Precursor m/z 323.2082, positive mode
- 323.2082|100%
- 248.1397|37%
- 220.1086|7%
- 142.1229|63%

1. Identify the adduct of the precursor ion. [M+H]+
2. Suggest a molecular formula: C16H26N4O3
3. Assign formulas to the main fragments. 248.1397 C13H18N3O2+, 220.1086 C11H14N3O2+, 142.1229 C8H16NO+
4. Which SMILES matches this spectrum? CCOC(=O)c1cnc(NC2CCCN(CCOC)C2)nc1C
5. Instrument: Bruker timsTOF Pro 2
6. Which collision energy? 20 eV
7. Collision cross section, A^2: 185.6
